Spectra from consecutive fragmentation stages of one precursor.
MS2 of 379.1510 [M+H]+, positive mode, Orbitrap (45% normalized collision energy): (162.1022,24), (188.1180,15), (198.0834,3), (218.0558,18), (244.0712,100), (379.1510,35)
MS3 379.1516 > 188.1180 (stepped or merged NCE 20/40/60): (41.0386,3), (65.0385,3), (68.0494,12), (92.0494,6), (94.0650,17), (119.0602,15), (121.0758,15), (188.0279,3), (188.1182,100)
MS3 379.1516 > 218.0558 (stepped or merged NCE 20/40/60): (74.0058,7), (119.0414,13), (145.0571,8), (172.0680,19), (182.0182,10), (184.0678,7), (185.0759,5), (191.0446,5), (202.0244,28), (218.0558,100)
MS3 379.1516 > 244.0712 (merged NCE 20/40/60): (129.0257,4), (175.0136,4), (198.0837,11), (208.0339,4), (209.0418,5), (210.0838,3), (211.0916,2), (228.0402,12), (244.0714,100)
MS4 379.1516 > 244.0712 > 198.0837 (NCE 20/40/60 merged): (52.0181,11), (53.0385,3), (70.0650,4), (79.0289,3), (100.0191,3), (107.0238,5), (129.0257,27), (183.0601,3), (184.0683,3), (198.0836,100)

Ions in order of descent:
C17H21F2N6S+ -(C6H7F2N3S)-> C11H14N3+
C17H21F2N6S+ -(C9H11N3)-> C8H10F2N3S+
C17H21F2N6S+ -(C7H9N3)-> C10H12F2N3S+ -(CH2S)-> C9H10F2N3+
Deduce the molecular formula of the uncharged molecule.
C17H20F2N6S
Structure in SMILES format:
CSc1nc(C(F)F)cc(N2CCN(c3ccnc(C4CC4)n3)CC2)n1
